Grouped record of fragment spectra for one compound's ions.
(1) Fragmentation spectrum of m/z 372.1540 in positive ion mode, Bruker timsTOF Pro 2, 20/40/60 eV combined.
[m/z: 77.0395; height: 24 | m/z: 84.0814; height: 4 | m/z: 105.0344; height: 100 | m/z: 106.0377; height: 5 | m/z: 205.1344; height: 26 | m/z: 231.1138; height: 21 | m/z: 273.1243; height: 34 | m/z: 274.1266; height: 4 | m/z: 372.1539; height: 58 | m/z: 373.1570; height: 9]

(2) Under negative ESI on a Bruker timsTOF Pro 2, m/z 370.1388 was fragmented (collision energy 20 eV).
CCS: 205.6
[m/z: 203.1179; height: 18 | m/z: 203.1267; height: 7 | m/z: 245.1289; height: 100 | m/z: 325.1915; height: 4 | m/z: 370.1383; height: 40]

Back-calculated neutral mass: 371.1467 from 372.1540 as [M+H]+; 371.1461 from 370.1388 as [M-H]-.
Formula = C17H20F3N3O3
Fragments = from the [M-H]- precursor, 245.1289 C14H17N2O2-, 203.1179 C12H15N2O-
Smiles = O=C(CC(=O)N1CCC(NC(=O)c2ccccc2)CC1)NCC(F)(F)F
Name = N-(1-{2-[(2,2,2-trifluoroethyl)carbamoyl]acetyl}piperidin-4-yl)benzamide
